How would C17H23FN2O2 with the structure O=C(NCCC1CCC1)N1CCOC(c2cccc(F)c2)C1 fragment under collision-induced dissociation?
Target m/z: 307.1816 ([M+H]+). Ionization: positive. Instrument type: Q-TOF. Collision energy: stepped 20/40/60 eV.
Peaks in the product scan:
strong (>30%): 182.0983 [C10H13FNO+]
medium (5-30%): 109.0455 [C7H6F+] 118.0659 136.0561 [C8H7FN+] 137.0656 [C8H8FN+] 138.0718 [C8H9FN+] 164.0876 [C10H11FN+] 307.1828 [C17H24FN2O2+]
weak (<5%): 103.0547 [C8H7+] 135.0540 [C7H7N2O+] 147.0604 [C10H8F+] 148.0574 [C9H7FN+]
